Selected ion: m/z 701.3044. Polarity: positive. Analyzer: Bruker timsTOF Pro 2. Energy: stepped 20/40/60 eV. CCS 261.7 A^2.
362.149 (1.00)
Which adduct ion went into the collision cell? [2M+Na]+. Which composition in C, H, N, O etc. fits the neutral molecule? C19H21N3O3.
